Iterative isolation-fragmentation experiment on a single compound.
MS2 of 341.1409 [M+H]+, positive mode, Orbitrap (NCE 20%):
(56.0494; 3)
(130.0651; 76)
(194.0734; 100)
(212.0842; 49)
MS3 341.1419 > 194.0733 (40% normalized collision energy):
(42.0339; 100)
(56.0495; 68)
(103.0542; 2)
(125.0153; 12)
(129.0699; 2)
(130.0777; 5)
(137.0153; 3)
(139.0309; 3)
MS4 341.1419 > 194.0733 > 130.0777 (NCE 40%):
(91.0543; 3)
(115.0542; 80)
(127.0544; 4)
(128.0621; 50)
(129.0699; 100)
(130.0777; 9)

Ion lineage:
C20H22ClN2O+ -(C9H9NO)-> C11H13ClN+ -(CH3ClN)-> C10H10+
Formula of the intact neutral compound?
C20H21ClN2O
2D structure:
OC1(c2ccc(Cl)cc2)CCN(Cc2c[nH]c3ccccc23)CC1
